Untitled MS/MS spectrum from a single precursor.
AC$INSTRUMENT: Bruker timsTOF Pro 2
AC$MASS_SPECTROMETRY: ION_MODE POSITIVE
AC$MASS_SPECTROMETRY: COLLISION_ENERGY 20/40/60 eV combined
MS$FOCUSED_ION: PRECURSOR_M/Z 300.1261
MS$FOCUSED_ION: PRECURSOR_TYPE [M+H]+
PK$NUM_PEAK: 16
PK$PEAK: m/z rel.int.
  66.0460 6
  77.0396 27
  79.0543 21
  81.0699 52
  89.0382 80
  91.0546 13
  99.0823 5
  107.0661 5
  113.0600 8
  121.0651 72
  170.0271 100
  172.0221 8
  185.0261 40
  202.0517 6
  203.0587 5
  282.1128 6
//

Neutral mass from [M+H]+: 300.1261 - 1.0073 = 299.1188 Da.
Candidates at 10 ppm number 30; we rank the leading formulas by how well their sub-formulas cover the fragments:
C10H17N7O2S +8.0 ppm, 97%
C14H21NO4S -1.0 ppm, 96%
C12H15F2N5O2 -1.9 ppm, 95%
C15H14FN5O +2.0 ppm, 93%
The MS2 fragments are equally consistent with C14H21NO4S and with C10H17N7O2S; C14H21NO4S is the formula (-1.0 ppm, RDBE 5).
So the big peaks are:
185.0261 C8H9O3S+, loss of C6H13NO
170.0271 C7H8NO2S+, loss of C7H14O2
121.0651 C8H9O+, loss of C6H13NO3S
89.0382 C7H5+, loss of C7H17NO4S
81.0699 C6H9+, loss of C8H13NO4S
Observed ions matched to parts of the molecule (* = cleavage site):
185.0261 *S(=O)(=O)c1cccc(COC)c1
170.0271 *Cc1cccc(S(=O)(=O)N*)c1
121.0651 *c1cccc(COC)c1
89.0382 *Cc1cccc(*)c1
With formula C14H21NO4S, the structure that explains the spectrum is COCc1cccc(S(=O)(=O)NC2CCC(CO)C2)c1.
